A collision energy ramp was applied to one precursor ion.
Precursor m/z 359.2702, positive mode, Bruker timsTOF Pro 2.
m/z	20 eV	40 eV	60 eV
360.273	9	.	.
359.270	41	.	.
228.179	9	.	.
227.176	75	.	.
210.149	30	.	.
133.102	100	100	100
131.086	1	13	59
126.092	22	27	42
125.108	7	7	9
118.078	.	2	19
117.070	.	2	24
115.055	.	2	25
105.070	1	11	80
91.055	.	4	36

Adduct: [M+H]+
Fragments: 227.176 C12H23N2O2+; 210.149 C12H20NO2+; 133.102 C10H13+; 131.086 C10H11+; 126.092 C7H12NO+; 118.078 C9H10+; 117.070 C9H9+; 115.055 C9H7+
Formula: C22H34N2O2
Smiles: Cc1cccc(C)c1C(C)NC(=O)C1CCC(NC(=O)C(C)(C)C)CC1
